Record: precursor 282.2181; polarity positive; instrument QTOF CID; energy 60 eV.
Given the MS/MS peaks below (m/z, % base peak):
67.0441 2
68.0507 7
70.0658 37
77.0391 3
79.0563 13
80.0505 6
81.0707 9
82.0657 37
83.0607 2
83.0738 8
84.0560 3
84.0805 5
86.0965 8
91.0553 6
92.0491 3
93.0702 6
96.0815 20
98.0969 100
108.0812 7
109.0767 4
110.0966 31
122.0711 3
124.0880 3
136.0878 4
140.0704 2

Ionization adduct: [M+H]+
Molecular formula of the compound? C15H27N3O2
Give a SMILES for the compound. CN1CCC(OCC(=O)NC2CCNC23CCC3)CC1
